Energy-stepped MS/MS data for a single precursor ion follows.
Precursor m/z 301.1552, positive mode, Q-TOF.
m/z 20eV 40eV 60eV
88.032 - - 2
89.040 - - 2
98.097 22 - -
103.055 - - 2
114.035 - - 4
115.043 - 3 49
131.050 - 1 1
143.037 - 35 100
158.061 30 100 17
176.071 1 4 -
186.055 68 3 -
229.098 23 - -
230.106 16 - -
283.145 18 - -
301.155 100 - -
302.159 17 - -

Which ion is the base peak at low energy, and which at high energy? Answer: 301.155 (C17H21N2O3+) and 143.037 (C9H5NO+), respectively.
Question: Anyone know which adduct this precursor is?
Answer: [M+H]+
Question: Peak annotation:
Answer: 283.145 C17H19N2O2+, 230.106 C13H14N2O2+, 229.098 C13H13N2O2+, 186.055 C11H8NO2+, 158.061 C10H8NO+, 143.037 C9H5NO+, 115.043 C8H5N+, 98.097 C6H12N+
Question: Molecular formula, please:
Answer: C17H20N2O3
Question: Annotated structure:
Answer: COc1nc(C(=O)N2CCOC(C)(C)C2)cc2ccccc12
